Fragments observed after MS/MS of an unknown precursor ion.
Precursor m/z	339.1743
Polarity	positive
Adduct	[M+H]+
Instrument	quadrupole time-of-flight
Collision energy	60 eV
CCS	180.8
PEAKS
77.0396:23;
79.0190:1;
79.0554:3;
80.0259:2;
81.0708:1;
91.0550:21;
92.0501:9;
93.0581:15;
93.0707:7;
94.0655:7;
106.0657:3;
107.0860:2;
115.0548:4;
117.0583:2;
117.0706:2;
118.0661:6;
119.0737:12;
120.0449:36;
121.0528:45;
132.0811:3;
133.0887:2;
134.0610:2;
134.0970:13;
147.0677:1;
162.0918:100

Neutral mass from [M+H]+: 339.1743 - 1.0073 = 338.1670 Da.
43 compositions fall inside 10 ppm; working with C17H26N2O3S (+1.8 ppm; RDBE 6).
Annotated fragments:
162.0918 C10H12NO+, loss of C7H15NO2S
134.0970 C9H12N+, loss of C8H15NO3S
121.0528 C7H7NO+, loss of C10H20NO2S
120.0449 C7H6NO+, loss of C10H21NO2S
119.0737 C8H9N+, loss of C9H18NO3S
93.0581 C6H7N+, loss of C11H20NO3S
92.0501 C6H6N+, loss of C11H21NO3S
91.0550 C7H7+, loss of C10H20N2O3S
77.0396 C6H5+, loss of C11H22N2O3S
Fragment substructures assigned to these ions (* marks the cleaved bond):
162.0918 *C(=O)c1cc(C)n(C2CC2)c1C
134.0970 *c1cc(C)n(C2CC2)c1C
121.0528 *C(=O)c1cc(C)n(*)c1C
120.0449 *C(=O)c1cc(C)n(*)c1C
Identified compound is 1-cyclopropyl-N-[(1R,2R)-2-methanesulfonylcyclohexyl]-2,5-dimethyl-1H-pyrrole-3-carboxamide; C17H26N2O3S; Cc1cc(C(=O)NC2CCCCC2S(C)(=O)=O)c(C)n1C1CC1
